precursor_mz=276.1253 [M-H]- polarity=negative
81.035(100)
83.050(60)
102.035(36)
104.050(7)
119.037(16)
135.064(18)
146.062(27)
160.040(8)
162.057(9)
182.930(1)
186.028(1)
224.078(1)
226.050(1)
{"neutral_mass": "277.1314", "formula": "C15H19NO4", "smiles": "O=C(O)c1ccc(C(=O)NCCOC2CCCC2)cc1", "instrument": "Bruker timsTOF Pro 2", "collision_energy": "60 eV", "ccs": "181.4"}
